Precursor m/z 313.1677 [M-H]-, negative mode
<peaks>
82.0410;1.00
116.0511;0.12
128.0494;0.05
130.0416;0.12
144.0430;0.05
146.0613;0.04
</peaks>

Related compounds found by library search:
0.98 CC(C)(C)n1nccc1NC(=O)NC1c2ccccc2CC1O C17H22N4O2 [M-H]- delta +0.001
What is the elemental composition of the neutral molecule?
C17H22N4O2
Precursor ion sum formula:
C17H21N4O2-
Top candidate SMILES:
CCCCn1nccc1NC(=O)NC1c2ccccc2CC1O
Molecule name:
3-(1-butyl-1H-pyrazol-5-yl)-1-(2-hydroxy-2,3-dihydro-1H-inden-1-yl)urea
Which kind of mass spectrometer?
Bruker timsTOF Pro 2
Collision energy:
60 eV
CCS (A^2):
178.4
